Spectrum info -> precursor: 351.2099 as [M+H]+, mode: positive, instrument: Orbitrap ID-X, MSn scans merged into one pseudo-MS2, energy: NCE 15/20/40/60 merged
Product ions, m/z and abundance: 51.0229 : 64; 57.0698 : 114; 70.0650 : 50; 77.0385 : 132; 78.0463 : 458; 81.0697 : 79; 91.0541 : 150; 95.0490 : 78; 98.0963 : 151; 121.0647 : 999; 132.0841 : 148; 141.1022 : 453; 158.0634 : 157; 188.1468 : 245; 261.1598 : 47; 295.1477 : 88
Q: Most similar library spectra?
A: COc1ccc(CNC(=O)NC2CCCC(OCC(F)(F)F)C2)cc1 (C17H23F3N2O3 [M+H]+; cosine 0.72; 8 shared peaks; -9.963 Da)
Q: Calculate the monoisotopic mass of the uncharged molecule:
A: 350.2028
Q: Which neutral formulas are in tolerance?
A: C19H30N2O2S (-0.5 ppm), C18H32ClFO3 (+0.6 ppm), C17H32FO4P (+1.1 ppm), C14H25F3N6O (-4.5 ppm); 15 CHNOPSFCl formulas within 5 ppm
Q: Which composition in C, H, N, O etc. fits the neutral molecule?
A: C19H30N2O2S
Q: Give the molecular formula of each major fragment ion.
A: 188.1468 C10H22NS+; 158.0634 C7H12NOS+; 141.1022 C7H13N2O+; 121.0647 C8H9O+; 78.0463 C6H6+
Q: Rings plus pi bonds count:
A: 6
Q: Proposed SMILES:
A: COc1ccc(CNC(=O)N2CCCCC2CSC(C)(C)C)cc1
